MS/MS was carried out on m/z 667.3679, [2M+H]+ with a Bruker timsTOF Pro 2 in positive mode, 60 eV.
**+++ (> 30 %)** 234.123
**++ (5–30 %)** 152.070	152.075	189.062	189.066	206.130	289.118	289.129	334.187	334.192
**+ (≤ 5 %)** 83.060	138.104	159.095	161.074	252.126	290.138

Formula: C16H23N5O3
Rdbe: 8
Smiles: CCN1C(=O)CCC(C(=O)N2CCNC(=O)C2)C1c1nccn1C
Name: 4-[(2S,3S)-1-ethyl-2-(1-methyl-1H-imidazol-2-yl)-6-oxopiperidine-3-carbonyl]piperazin-2-one
